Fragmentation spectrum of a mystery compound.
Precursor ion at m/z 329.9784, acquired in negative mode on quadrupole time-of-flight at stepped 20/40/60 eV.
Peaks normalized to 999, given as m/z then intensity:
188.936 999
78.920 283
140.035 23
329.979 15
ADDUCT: [M-H]-
NEUTRAL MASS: 330.9855
PRECURSOR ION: C12H10BrFNO4-
FORMULA: C12H11BrFNO4
GROUPS: carboxylic acid, amide, benzene ring, aryl fluoride, aryl bromide
SMILES: O=C(COc1ccc(Br)cc1F)NC1(C(=O)O)CC1
NAME: 1-[2-(4-bromo-2-fluorophenoxy)acetamido]cyclopropane-1-carboxylic acid
